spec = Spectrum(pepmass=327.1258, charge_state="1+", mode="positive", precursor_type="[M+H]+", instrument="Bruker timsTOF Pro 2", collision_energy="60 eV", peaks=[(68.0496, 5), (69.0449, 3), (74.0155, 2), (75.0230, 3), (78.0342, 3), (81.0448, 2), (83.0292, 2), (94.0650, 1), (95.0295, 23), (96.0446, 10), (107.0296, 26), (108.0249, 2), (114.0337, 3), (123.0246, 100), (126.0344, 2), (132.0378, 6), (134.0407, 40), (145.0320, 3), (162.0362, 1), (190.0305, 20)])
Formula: C17H15FN4O2
Groups: amide, benzene ring, pyrrolidine, pyrazole, aryl fluoride
Smiles: n1cccn1C1CCN(C(=O)c2cc(-c3ccccc3F)on2)C1
